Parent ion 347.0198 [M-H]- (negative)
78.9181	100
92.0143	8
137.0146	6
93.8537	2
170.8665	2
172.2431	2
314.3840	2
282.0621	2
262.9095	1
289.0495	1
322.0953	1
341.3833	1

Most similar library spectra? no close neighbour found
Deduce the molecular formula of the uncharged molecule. C16H14BrFN2O
Q: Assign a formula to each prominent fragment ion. 78.9181 Br-
Deduced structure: O=C(Nc1ccncc1F)C1(c2ccc(Br)cc2)CCC1
MS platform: Bruker timsTOF Pro 2
Collision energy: 60 eV
Collision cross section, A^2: 246.4
